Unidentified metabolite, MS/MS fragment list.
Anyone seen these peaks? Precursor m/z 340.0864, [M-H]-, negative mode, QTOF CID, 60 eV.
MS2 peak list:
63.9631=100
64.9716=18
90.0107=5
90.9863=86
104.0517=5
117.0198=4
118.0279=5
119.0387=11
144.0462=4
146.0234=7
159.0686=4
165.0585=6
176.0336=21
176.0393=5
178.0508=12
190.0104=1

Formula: C15H19NO6S
Name: methyl 5-{[(1,1-dioxo-1lambda6-thiolan-3-yl)formamido]methyl}-2-methoxybenzoate
Smiles: COC(=O)c1cc(CNC(=O)C2CCS(=O)(=O)C2)ccc1OC
